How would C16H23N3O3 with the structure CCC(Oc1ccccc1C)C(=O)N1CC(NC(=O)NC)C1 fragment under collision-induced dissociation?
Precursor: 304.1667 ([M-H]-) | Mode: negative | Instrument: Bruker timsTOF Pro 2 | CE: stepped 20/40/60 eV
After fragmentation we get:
**high, 30-100%** 107.0500 218.1299
**mid, 5-30%** 161.1082 247.1453
**low, 0-5%** 106.0667 141.0669 192.1039 304.1664
Ion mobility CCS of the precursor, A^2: 174.3
